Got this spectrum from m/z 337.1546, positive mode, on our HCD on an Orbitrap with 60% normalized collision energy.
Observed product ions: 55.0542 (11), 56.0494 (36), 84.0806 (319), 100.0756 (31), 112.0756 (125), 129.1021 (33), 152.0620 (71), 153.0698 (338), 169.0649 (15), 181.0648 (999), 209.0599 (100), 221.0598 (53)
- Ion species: [M+H]+
- Neutral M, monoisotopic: 336.1474
- What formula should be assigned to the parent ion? C20H21N2O3+
- Assign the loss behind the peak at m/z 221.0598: C5H12N2O
- Elemental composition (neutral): C20H20N2O3
- What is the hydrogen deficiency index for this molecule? 12
- Proposed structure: NC(=O)C1CCCN(C(=O)Cc2cc3c(ccc4ccccc43)o2)C1
